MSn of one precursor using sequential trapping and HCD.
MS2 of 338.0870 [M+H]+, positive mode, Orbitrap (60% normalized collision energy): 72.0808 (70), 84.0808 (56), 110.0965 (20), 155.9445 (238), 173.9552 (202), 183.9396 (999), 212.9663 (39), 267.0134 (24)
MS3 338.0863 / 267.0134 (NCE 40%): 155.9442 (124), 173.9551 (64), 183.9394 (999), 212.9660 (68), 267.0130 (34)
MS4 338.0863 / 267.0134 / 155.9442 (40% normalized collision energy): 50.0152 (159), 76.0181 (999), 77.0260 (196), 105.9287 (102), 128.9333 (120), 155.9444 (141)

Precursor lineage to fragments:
C15H21BrN3O+, minus C4H9N gives C11H12BrN2O+, minus C6H9NO gives C5H3BrN+
{"formula": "C15H20BrN3O", "smiles": "O=C(c1cncc(Br)c1)N1CCC(N2CCCC2)CC1"}
